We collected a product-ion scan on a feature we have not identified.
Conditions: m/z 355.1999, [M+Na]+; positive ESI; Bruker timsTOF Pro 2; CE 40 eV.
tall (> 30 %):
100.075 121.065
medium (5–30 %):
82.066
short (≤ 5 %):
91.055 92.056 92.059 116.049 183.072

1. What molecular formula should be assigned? C19H28N2O3
2. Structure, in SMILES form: COc1cccc2c1CCC2NC(=O)N1CC(C)(C)OC(C)(C)C1
3. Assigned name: N-(4-methoxy-2,3-dihydro-1H-inden-1-yl)-2,2,6,6-tetramethylmorpholine-4-carboxamide
